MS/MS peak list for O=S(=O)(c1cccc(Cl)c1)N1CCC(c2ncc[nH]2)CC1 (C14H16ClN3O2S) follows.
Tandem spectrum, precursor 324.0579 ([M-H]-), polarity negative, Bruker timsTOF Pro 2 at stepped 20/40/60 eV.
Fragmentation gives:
106.0536 [6%] C6H6N2-
111.0003 [10%] C6H4Cl-
121.0767 [40%] C7H9N2-
126.0111 [4%]
174.9624 [62%] C6H4ClO2S-
189.9733 [22%] C6H5ClNO2S-
324.0579 [100%] C14H15ClN3O2S-
Ion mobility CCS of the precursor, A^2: 170.4
